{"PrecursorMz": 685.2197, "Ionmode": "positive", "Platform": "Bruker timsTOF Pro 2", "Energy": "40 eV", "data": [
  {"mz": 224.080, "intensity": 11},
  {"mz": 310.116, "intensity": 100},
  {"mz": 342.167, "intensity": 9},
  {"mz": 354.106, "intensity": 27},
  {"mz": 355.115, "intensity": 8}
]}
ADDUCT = [2M+Na]+
FORMULA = C16H17N3O5
SMILES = COC(C)(C(=O)O)C(=O)Nc1cccc(-c2noc(C3CC3)n2)c1
